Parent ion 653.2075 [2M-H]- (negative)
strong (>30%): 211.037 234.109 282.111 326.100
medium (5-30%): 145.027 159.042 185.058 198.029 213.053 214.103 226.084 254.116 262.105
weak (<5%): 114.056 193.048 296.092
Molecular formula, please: C16H16F3NO3
What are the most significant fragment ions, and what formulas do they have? 282.111 C15H15F3NO-, 262.105 C15H14F2NO-, 234.109 C14H14F2N-, 226.084 C12H11F3N-, 211.037 C11H6F3O-
Connectivity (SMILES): O=C(O)C1CCCN1C(=O)C1CC1c1ccc(C(F)(F)F)cc1
Title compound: (2R)-1-{2-[4-(trifluoromethyl)phenyl]cyclopropanecarbonyl}pyrrolidine-2-carboxylic acid
Instrument: Bruker timsTOF Pro 2
Collision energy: 60 eV
CCS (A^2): 236.9
